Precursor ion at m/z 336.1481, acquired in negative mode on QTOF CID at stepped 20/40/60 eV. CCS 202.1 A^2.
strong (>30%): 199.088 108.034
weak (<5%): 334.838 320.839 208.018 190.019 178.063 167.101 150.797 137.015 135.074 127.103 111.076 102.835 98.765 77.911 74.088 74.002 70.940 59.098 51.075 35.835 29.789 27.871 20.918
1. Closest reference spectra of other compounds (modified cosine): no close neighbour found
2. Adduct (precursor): [M-H]-
3. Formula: C18H19N5O2
4. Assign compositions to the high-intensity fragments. 199.088 C12H11N2O-; 178.063 C8H8N3O2-
5. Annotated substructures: urea; benzene ring; pyridine; pyrazole
6. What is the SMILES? Cn1nccc1CNC(=O)Nc1ccnc(OCc2ccccc2)c1
